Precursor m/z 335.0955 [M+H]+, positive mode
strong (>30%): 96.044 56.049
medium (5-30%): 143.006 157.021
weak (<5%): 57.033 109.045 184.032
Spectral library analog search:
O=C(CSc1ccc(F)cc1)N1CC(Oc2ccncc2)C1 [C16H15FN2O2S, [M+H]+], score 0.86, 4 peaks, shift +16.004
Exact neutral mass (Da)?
334.0884
What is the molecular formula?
C17H16ClFN2O2
Identify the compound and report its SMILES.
O=C(CCc1ccc(F)c(Cl)c1)N1CC(Oc2ccncc2)C1
Which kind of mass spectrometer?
Orbitrap ID-X
Collision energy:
NCE 60%
